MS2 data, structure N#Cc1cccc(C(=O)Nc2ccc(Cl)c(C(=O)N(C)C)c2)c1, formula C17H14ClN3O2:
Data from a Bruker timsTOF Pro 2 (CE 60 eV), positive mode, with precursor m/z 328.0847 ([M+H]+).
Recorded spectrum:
MZ 72.045 | int 12 | ion C3H6NO+,
MZ 75.023 | int 7 | ion C6H3+,
MZ 99.000 | int 7,
MZ 102.035 | int 100 | ion C7H4N+,
MZ 130.030 | int 97 | ion C8H4NO+,
MZ 191.062 | int 3,
MZ 192.068 | int 5 | ion C13H8N2+
CCS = 184.6
